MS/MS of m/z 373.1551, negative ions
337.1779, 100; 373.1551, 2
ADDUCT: [M+Cl]-
NEUTRAL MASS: 338.1855
FORMULA: C18H22N6O
NEUTRAL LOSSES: ClH (hydrogen chloride) to 337.1779
RDBE: 11
SMILES: Cc1nnnn1-c1cccc(NC(=O)C(CC(C)C)n2cccc2)c1
INSTRUMENT: Orbitrap ID-X
COLLISION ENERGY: NCE 15%
